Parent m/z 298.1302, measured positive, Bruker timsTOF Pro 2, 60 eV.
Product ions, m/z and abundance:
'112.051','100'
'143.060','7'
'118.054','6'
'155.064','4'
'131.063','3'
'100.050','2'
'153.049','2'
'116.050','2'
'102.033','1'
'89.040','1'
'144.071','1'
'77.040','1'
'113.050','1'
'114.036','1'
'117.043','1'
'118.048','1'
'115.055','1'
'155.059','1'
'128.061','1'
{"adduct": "[M+H]+", "precursor_ion": "C15H16N5O2+", "formula": "C15H15N5O2", "rdbe": "11", "smiles": "Cn1cnn(CC(=O)N(c2ccc(C#N)cc2)C2CC2)c1=O"}
